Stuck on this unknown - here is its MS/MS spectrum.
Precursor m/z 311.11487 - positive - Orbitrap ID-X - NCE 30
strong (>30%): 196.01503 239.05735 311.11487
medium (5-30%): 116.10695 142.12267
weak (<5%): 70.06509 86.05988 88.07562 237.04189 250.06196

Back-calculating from [M+H]+, 311.11487 - 1.0073 yields a neutral mass of 310.1076 Da.
Mass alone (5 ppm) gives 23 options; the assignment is C11H17F3N4OS, error +0.2 ppm, RDBE 4.
Taking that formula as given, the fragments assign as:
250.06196 C9H11F3N3S+, loss of C2H7NO
239.05735 C7H10F3N4S+, loss of C4H8O
196.01503 C5H5F3N3S+, loss of C6H13NO
142.12267 C8H16NO+, loss of C3H2F3N3S
116.10695 C6H14NO+, loss of C5H4F3N3S
88.07562 C4H10NO+, loss of C7H8F3N3S
Annotated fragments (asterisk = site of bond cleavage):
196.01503 *CCNc1nc(C(F)(F)F)ns1
142.12267 *CCN1CCOC(C)(C)C1
116.10695 *N1CCOC(C)(C)C1
Correct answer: CC1(C)CN(CCNc2nc(C(F)(F)F)ns2)CCO1 with formula C11H17F3N4OS
